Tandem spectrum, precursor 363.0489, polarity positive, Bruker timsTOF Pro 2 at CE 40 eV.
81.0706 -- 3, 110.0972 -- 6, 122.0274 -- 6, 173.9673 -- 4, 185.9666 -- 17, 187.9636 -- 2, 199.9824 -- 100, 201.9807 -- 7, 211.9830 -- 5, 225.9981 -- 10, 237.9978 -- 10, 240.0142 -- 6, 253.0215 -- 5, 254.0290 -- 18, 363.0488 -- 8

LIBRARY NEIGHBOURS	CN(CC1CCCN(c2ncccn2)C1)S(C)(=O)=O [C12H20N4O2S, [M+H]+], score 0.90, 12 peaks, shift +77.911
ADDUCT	[M+H]+
NEUTRAL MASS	362.0412
FORMULA	C12H19BrN4O2S
FRAGMENTS	254.0290 C10H13BrN3+; 237.9978 C9H9BrN3+; 225.9981 C8H9BrN3+; 199.9824 C6H7BrN3+; 185.9666 C5H5BrN3+
SMILES	CN(CC1CCCN(c2ncc(Br)cn2)C1)S(C)(=O)=O
